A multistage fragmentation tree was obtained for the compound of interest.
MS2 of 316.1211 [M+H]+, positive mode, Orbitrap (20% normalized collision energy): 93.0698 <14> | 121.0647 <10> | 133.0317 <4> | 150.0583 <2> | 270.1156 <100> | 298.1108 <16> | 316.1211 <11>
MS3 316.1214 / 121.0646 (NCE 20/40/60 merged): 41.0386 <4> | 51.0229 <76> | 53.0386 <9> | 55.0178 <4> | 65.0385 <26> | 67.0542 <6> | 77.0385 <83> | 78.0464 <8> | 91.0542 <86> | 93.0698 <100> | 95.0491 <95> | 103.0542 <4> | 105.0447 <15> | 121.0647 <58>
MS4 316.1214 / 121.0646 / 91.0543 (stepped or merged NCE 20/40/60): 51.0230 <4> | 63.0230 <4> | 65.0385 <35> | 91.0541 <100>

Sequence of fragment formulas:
C14H22NO5S+, minus C6H13NO4S gives C8H9O+, minus CH2O gives C7H7+
Anyone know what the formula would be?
C14H21NO5S
Predicted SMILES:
O=C(O)C1(C(=O)NCC2CCS(=O)(=O)C2)CC2(CCC2)C1
